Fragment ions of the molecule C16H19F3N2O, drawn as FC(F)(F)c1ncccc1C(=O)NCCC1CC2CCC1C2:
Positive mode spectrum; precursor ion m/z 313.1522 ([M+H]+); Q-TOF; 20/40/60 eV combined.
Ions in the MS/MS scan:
strong (>30%): 313.1529 [C16H20F3N2O+] 81.0702 [C6H9+]
medium (5-30%): 293.1464 [C16H19F2N2O+] 95.0862 [C7H11+] 171.0371 [C7H5F2N2O+] 67.0546 [C5H7+] 128.0312 79.0545 [C6H7+] 131.0248 [C7H3N2O+] 151.0311 [C7H4FN2O+] 123.1176 [C9H15+]
weak (<5%): 103.0297 78.0341 [C5H4N+] 77.0389
